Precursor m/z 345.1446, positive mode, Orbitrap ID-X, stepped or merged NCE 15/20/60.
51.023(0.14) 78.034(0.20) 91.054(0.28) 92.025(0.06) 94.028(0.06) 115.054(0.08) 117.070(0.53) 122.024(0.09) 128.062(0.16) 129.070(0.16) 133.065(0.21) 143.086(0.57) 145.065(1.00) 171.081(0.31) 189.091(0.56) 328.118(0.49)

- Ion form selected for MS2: [M+NH4]+
- Chemical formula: C18H17NO5
- Title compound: 3BDO
- In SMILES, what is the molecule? O=C1OC(COc2ccccc2[N+](=O)[O-])CC1Cc1ccccc1
